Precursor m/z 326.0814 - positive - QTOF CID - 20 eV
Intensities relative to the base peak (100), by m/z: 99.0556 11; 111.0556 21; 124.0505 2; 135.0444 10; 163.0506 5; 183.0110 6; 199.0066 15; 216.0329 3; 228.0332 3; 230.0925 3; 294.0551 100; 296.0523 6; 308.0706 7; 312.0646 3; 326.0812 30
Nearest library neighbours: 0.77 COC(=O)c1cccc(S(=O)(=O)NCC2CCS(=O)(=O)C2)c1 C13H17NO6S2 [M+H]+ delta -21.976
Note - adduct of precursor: [M+H]+
Which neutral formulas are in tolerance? C13H12F5NO3 (+1.2 ppm), C13H15N3O5S (+2.7 ppm), C10H14ClF2N5O3 (-3.7 ppm), C12H14F3NO6 (-9.8 ppm); 75 CHNOPSFCl formulas within 10 ppm
Which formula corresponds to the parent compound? C13H15N3O5S
SMILES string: COC(=O)c1ccc(S(=O)(=O)NCCc2nc(C)no2)cc1
What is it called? methyl 4-{[2-(3-methyl-1,2,4-oxadiazol-5-yl)ethyl]sulfamoyl}benzoate
